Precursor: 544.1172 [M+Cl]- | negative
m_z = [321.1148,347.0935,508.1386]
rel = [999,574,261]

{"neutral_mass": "509.1475", "candidate_formulas": "C26H19F4N5O2 (+0.6 ppm), C24H29Cl2N3O5 (-1.2 ppm), C31H24FNO3S (+3.4 ppm); 199 CHNOPSFCl formulas within 5 ppm", "formula": "C26H19F4N5O2", "neutral_losses": "ClH (hydrogen chloride) to 508.1386", "smiles": "Cc1cnc(-c2ccc(-c3ccc(NC(=O)Nc4cccc(C(F)(F)F)c4)cc3F)c3c2C(=O)NC3)[nH]1", "instrument": "Orbitrap ID-X", "collision_energy": "NCE 20%"}
